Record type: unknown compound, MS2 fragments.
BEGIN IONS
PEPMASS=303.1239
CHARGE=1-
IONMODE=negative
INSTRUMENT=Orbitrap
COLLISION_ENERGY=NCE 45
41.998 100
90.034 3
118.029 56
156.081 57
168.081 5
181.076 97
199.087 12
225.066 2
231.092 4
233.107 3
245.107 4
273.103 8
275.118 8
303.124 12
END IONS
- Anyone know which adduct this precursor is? [M-H]-
- MolecularFormula: C18H16N4O
- Functional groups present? amide; benzene ring; pyridine
- Output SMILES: Cc1ccc2nc(C)c(C(=O)NN=Cc3cccnc3)cc2c1
